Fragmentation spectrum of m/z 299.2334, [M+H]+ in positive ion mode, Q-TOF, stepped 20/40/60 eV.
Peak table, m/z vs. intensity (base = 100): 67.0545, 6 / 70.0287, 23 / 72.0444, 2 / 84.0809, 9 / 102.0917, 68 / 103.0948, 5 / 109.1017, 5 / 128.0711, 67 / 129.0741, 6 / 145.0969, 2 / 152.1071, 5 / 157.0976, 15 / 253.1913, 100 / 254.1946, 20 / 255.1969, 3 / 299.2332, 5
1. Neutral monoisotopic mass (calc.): 298.2256
2. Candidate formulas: C16H30N2O3 (+1.6 ppm), C14H27FN6 (-6.7 ppm), C16H30F4 (-7.5 ppm); 5 CHNOPSFCl formulas within 10 ppm
3. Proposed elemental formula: C16H30N2O3
4. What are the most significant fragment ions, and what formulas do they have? 253.1913 C14H25N2O2+; 128.0711 C6H10NO2+; 102.0917 C5H12NO+
5. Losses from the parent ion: C2H6O (ethanol) to 253.1913
6. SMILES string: CCOC(CCNC(=O)N1CCOC(C)C1)C1CCCC1
